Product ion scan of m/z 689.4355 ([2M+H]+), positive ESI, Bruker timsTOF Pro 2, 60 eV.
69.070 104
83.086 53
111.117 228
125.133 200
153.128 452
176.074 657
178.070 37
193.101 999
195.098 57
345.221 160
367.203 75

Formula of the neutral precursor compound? C17H32N2O3S
Can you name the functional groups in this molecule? amide; sulfonamide; piperidine
Write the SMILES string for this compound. C(C(=O)NCC1CCN(S(C)(=O)=O)CC1)C1CCCCC1(C)C
